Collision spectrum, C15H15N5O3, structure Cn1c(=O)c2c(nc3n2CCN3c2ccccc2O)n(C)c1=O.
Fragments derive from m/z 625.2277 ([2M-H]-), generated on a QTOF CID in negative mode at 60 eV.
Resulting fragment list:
> {137.0262, 7}
> {178.0528, 3}
> {179.0510, 3}
> {194.0477, 3}
> {194.0681, 14} C7H8N5O2-
> {204.0533, 4} C8H6N5O2-
> {218.0691, 19} C9H8N5O2-
> {218.0731, 7}
> {219.0771, 13}
> {255.0892, 8}
> {268.0843, 4} C13H10N5O2-
> {312.1100, 100} C15H14N5O3-
CCS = 231.2
